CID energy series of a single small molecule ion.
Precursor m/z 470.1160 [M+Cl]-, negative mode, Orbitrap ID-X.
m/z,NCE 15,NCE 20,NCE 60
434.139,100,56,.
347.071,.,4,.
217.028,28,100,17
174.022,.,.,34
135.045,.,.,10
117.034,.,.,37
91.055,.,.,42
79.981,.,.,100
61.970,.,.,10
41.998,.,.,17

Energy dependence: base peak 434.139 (C20H24N3O6S-) at low CE -> 79.981 (H2NO2S-) at high CE.
FRAGMENTS	434.139 C20H24N3O6S-; 217.028 C7H9N2O4S-; 174.022 C6H8NO3S-; 117.034 C8H5O-; 91.055 C7H7-; 79.981 H2NO2S-; 61.970 NOS-; 41.998 CNO-
FORMULA	C20H25N3O6S
SMILES	c1ccccc1C(CNC(=O)c1c(C)oc(C)c1S(N)(=O)=O)C(=O)N1CCOCC1
